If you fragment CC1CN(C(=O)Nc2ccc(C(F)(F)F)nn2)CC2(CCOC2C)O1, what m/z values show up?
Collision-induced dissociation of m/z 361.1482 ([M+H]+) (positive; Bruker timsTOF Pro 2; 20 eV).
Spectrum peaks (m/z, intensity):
Major (30-100%): 172.134 [C9H18NO2+]	361.149 [C15H20F3N4O3+] | Moderate (5-30%): 88.076 [C4H10NO+]	97.066 [C6H9O+]	115.076 [C6H11O2+]	190.023 [C6H3F3N3O+]	198.113 [C10H16NO3+] | Minor (0-5%): 128.108 [C7H14NO+]	247.081 [C9H10F3N4O+]
